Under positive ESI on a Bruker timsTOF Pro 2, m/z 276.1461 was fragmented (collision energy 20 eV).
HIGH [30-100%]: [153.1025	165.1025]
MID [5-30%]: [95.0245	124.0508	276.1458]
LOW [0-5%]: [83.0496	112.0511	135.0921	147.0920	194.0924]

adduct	[M+H]+
formula	C13H17N5O2
smiles	Cn1nccc1C1OCCC1CNC(=O)c1cc[nH]n1
name	N-{[(2R,3S)-2-(1-methyl-1H-pyrazol-5-yl)oxolan-3-yl]methyl}-1H-pyrazole-3-carboxamide
